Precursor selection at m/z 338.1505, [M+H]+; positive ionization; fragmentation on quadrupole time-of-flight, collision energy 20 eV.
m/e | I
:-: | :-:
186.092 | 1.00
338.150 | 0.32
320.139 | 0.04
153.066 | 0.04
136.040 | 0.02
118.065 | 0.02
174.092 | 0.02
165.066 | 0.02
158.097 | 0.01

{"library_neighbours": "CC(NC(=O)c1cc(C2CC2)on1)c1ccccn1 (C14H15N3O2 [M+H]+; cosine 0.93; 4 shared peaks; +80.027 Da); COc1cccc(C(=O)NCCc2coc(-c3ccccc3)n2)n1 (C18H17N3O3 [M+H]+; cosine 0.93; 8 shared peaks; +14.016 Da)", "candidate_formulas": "C13H24ClF4NO2 (+0.2 ppm), C19H19N3O3 (+1.7 ppm), C7H19F4N9S (+3.6 ppm), C18H24ClNO3 (-3.7 ppm), C12H16FN9O2 (+6.3 ppm); 48 CHNOPSFCl formulas within 10 ppm", "formula": "C19H19N3O3", "fragments": "320.139 C19H18N3O2+; 186.092 C12H12NO+; 153.066 C7H9N2O2+", "neutral_losses": "H2O (water) to 320.139", "groups": "amide; methoxy; benzene ring; pyridine", "smiles": "COc1ccc(C(=O)NCCc2coc(-c3ccc(C)cc3)n2)nc1"}
